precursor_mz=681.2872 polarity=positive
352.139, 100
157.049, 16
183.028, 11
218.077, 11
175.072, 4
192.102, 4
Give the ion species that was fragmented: [2M+Na]+
Monoisotopic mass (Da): 329.1488
Elemental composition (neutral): C16H19N5O3
Major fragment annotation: 352.139 C16H19N5NaO3+, 157.049 C6H6N4Na+
Structural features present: methoxy, urea, pyridine, furan
So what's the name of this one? 3-[1-(5-ethylfuran-2-yl)-2-methoxyethyl]-1-{[1,2,4]triazolo[4,3-a]pyridin-3-yl}urea
Give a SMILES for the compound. N(C(=O)NC(COC)c1ccc(CC)o1)c1nnc2ccccn12
Which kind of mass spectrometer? Bruker timsTOF Pro 2
Energy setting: 20/40/60 eV combined
CCS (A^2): 268.9
